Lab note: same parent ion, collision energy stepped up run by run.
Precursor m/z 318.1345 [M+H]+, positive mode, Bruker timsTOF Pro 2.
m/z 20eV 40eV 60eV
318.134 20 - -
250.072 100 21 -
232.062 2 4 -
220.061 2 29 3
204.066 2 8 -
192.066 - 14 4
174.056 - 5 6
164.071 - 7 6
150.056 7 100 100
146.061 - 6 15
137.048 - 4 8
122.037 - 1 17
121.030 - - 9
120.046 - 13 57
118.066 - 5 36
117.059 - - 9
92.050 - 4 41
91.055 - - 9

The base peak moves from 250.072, C12H12NO5+, at the lowest energy to 150.056, C8H8NO2+, at the highest.
Question: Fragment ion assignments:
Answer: 250.072 C12H12NO5+, 220.061 C11H10NO4+, 192.066 C10H10NO3+, 150.056 C8H8NO2+, 146.061 C9H8NO+, 122.037 C7H6O2+, 120.046 C7H6NO+, 118.066 C8H8N+
Question: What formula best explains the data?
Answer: C17H19NO5
Question: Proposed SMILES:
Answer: O=C(OC1CCCC1)C1CC(=O)N(c2ccc3c(c2)OCO3)C1
